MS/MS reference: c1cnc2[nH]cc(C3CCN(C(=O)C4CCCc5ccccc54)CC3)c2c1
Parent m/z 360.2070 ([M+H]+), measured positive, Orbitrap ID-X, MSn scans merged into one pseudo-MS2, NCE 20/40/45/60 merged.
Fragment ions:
#M/Z	Abund
65.0385	0.15
84.0806	0.14
91.0542	0.68
115.0542	0.08
119.0603	0.34
120.0682	0.08
121.0760	0.29
128.0620	0.11
131.0854	1.00
159.0917	0.12
202.1340	0.50
360.2070	0.37
